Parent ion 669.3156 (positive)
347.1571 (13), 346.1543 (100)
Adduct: [2M+Na]+
Formula: C19H21N3O2
Instrument: Bruker timsTOF Pro 2
Collision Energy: 20 eV
Ccs: 260.6
